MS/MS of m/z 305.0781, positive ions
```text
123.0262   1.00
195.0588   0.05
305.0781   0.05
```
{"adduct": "[M+H]+", "candidate_formulas": "C10H19F2O4PS (-0.5 ppm), C15H16N2OS2 (+1.4 ppm), C20H13FS (-4.5 ppm); 35 CHNOPSFCl formulas within 5 ppm", "formula": "C15H16N2OS2", "fragments": "195.0588 C9H11N2OS+; 123.0262 C7H7S+", "smiles": "O=C(c1ccccn1)N1CCSC(c2cccs2)CC1", "instrument": "Orbitrap ID-X", "collision_energy": "NCE 15%"}
